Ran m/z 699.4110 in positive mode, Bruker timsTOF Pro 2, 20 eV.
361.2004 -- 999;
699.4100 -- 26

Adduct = [2M+Na]+
Formula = C20H26N4O
Fragments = 361.2004 C20H26N4NaO+
